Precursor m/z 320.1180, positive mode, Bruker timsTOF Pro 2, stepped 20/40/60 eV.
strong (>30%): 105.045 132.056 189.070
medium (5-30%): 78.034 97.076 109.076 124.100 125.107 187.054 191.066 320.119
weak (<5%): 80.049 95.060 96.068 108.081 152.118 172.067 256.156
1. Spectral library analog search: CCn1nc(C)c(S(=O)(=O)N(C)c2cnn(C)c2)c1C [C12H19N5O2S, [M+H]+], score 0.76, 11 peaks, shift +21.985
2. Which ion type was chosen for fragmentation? [M+H]+
3. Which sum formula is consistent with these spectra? C14H17N5O2S
4. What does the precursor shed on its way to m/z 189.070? C7H5N3
5. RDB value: 9
6. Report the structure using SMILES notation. CCn1nc(C)c(S(=O)(=O)Nc2cnn3ccccc23)c1C
7. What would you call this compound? 1-ethyl-3,5-dimethyl-N-{pyrazolo[1,5-a]pyridin-3-yl}-1H-pyrazole-4-sulfonamide
